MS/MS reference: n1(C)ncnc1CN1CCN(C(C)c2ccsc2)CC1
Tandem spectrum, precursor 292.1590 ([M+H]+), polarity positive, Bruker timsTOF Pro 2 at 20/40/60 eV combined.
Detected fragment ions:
67.055 / 39 C5H7+; 70.066 / 29 C4H8N+; 77.039 / 92; 99.092 / 340 C5H11N2+; 111.027 / 999 C6H7S+; 182.141 / 351 C8H16N5+; 209.112 / 34 C11H17N2S+; 292.159 / 66 C14H22N5S+
Collision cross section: 163.5
